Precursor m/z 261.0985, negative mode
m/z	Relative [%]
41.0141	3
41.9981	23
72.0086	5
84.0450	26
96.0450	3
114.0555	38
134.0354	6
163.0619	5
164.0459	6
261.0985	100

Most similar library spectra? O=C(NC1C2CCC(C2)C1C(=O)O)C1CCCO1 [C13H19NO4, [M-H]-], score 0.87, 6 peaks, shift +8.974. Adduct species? [M-H]-. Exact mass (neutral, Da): 262.1066. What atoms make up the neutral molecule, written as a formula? C12H14N4O3. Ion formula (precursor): C12H13N4O3-. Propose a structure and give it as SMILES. O=C(NCc1nc(-c2ccco2)n[nH]1)C1CCCO1. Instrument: Orbitrap ID-X. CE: merged NCE 20/45/60.
